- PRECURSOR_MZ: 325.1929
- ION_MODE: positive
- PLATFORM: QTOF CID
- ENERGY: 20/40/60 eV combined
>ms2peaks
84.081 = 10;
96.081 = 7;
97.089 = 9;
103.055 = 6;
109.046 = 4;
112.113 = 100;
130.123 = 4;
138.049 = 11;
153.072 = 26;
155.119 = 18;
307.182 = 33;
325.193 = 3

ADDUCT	[M+H]+
NEUTRAL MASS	324.1849
PRECURSOR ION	C17H26FN2O3+
FRAGMENTS	307.182 C17H24FN2O2+, 155.119 C8H15N2O+, 153.072 C9H10FO+, 138.049 C8H7FO+, 112.113 C7H14N+
NEUTRAL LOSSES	H2O (water) to 307.182
DIAGNOSTIC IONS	109.046 = fluorobenzyl
FORMULA	C17H25FN2O3
RDBE	6
GROUPS	alcohol, methoxy, urea, benzene ring, pyrrolidine, aryl fluoride
SMILES	COc1cc(C(C)NC(=O)N2CCCC2C(C)(C)O)ccc1F
